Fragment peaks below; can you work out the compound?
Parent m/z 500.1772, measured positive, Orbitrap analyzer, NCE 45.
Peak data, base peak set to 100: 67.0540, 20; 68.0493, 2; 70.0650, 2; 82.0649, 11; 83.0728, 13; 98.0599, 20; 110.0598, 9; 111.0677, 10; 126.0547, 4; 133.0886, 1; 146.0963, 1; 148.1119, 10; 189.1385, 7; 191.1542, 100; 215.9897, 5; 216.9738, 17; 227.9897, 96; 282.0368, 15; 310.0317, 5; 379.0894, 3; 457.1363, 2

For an [M+H]+ ion, the uncharged species has mass 500.1772 - 1.0073 = 499.1699 Da.
With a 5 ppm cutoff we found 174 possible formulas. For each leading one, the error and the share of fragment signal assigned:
C23H25N5O8 -0.8 ppm, 93%
C19H29F3N3O7P +0.8 ppm, 93%
C20H33F3N3O2PS2 -0.9 ppm, 93%
C24H29N5O3S2 -2.5 ppm, 100%
Note: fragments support C24H29N5O3S2 best. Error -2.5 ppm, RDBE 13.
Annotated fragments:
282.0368 C11H12N3O2S2+, loss of C13H18N2O
227.9897 C7H6N3O2S2+, loss of C17H24N2O
191.1542 C12H19N2+, loss of C12H11N3O3S2
98.0599 C5H8NO+, loss of C19H22N4O2S2
83.0728 C5H9N+, loss of C19H21N4O3S2
82.0649 C5H8N+, loss of C19H22N4O3S2
67.0540 C5H7+, loss of C19H23N5O3S2
Cleaved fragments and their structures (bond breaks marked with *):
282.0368 *C1CCN(S(=O)(=O)c2cccc3nsnc23)CC1
191.1542 *N1CCN(c2cccc(C)c2C)CC1
83.0728 *C1CCN(*)CC1
82.0649 *C1CCN(*)CC1
The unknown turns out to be 4-({4-[4-(2,3-DIMETHYLPHENYL)PIPERAZINE-1-CARBONYL]PIPERIDIN-1-YL}SULFONYL)-2,1,3-BENZOTHIADIAZOLE; its formula is C24H29N5O3S2 and its SMILES is Cc1cccc(N2CCN(C(=O)C3CCN(S(=O)(=O)c4cccc5nsnc45)CC3)CC2)c1C.
